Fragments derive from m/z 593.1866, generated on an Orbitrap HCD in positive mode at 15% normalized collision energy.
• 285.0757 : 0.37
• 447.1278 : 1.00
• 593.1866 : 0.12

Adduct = [M+H]+
Candidate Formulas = C28H32O14 (+0.2 ppm), C20H27F3N10O6S (+0.9 ppm), C32H33ClN2O5S (-0.9 ppm), C15H38Cl2N8O10S (-2.6 ppm); 410 CHNOPSFCl formulas within 5 ppm
Formula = C28H32O14
Precursor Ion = C28H33O14+
Fragments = 447.1278 C22H23O10+, 285.0757 C16H13O5+
Smiles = COc1ccc(-c2cc(=O)c3c(O)cc(OC4OC(COC5OC(C)C(O)C(O)C5O)C(O)C(O)C4O)cc3o2)cc1
Name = Linarin
Reported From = Buddleja officinalis, Cirsium japonicum and others
